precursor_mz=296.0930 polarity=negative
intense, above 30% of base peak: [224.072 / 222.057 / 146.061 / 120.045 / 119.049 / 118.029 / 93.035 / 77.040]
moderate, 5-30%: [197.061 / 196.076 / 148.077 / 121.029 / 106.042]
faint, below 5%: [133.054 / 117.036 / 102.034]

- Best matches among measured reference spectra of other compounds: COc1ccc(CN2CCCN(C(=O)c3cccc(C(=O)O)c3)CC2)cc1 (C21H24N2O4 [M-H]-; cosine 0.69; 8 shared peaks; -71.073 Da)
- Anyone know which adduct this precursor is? [M-H]-
- MONOISOTOPIC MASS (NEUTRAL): 297.1001
- Candidate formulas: C17H15NO4 (+0.6 ppm), C10H21ClN3O3P (-2.1 ppm), C10H12FN7O3 (+5.8 ppm), C10H20FN3O2S2 (+7.3 ppm), C15H12FN5O (-7.8 ppm); 37 CHNOPSFCl formulas within 10 ppm
- Empirical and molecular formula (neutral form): C17H15NO4
- What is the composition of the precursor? C17H14NO4-
- Interpreted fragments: 224.072 C14H10NO2-, 222.057 C14H8NO2-, 146.061 C9H8NO-, 118.029 C7H4NO-, 93.035 C6H5O-
- Functional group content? carboxylic acid; amide; benzene ring
- Annotated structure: c1(C(=O)N2CCOc3ccccc3C2)cccc(C(=O)O)c1
- Instrument: Bruker timsTOF Pro 2
- CE: 40 eV
- CCS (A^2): 172.1
